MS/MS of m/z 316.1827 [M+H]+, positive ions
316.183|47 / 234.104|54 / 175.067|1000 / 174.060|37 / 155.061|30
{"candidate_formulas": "C9H25N5O7 (+0.1 ppm), C18H22FN3O (+2.3 ppm), C16H27FNO2P (-2.9 ppm), C14H28ClF2NO2 (-7.1 ppm), C12H27ClFN3O3 (+9.3 ppm); 23 CHNOPSFCl formulas within 10 ppm", "formula": "C18H22FN3O", "precursor_ion": "C18H23FN3O+", "fragments": "234.104 C12H13FN3O+; 175.067 C10H8FN2+; 174.060 C10H7FN2+", "name": "N-cyclohexyl-2-[(7-fluoroquinolin-4-yl)amino]-N-methylacetamide", "smiles": "c12ccc(F)cc1nccc2NCC(=O)N(C)C1CCCCC1", "instrument": "Bruker timsTOF Pro 2", "collision_energy": "40 eV", "ccs": "181.4"}
